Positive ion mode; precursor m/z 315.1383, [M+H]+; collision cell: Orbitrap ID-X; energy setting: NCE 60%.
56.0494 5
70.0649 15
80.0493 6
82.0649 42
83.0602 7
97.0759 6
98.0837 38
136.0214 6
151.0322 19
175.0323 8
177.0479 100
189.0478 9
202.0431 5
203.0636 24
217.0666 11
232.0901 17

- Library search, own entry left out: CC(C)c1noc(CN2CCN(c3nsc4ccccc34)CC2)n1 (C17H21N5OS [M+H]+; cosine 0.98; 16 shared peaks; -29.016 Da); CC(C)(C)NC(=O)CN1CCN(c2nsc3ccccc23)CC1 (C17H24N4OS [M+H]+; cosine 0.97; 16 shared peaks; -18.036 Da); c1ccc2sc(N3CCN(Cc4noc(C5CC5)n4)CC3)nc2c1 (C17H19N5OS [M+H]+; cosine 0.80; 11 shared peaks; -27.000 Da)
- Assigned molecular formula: C15H18N6S
- Detected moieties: tertiary amine, benzene ring, piperazine
- Record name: 3-{4-[(1-methyl-1H-1,2,4-triazol-5-yl)methyl]piperazin-1-yl}-1,2-benzothiazole
- Which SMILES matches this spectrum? Cn1ncnc1CN1CCN(c2nsc3ccccc23)CC1
